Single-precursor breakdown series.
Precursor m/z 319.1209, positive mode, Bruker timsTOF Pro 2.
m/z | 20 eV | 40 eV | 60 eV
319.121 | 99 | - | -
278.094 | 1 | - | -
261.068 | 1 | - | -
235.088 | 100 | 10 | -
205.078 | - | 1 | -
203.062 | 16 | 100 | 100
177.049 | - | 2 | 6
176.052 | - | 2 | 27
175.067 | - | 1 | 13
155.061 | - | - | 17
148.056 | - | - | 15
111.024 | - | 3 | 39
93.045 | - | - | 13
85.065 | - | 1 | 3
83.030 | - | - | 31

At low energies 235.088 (C12H12FN2O2+) dominates the spectrum; 203.062 (C11H8FN2O+) does so at high energies.
Adduct: [M+H]+
Fragments: 235.088 C12H12FN2O2+, 203.062 C11H8FN2O+, 176.052 C10H7FNO+, 175.067 C10H8FN2+, 93.045 C5H5N2+
Formula: C15H15FN4O3
Smiles: COC1CC(c2nc(C)no2)N(c2nc3cc(F)ccc3o2)C1
